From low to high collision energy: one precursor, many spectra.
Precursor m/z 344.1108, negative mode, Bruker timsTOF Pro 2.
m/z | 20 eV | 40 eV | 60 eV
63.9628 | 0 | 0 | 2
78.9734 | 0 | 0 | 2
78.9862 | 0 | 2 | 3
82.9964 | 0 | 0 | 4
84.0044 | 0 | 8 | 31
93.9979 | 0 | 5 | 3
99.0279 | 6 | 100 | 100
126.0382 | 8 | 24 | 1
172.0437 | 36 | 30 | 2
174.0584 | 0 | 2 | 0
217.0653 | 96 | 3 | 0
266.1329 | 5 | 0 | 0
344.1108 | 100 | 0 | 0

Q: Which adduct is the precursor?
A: [M-H]-
Q: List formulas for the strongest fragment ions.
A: 217.0653 C8H13N2O3S-, 172.0437 C7H10NO2S-, 126.0382 C6H8NS-
Q: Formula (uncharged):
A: C14H23N3O3S2
Q: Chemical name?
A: N-[2-(methanesulfonamidomethyl)cyclopentyl]-4-(propan-2-yl)-1,3-thiazole-5-carboxamide
Q: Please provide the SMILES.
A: CC(C)c1ncsc1C(=O)NC1CCCC1CNS(C)(=O)=O
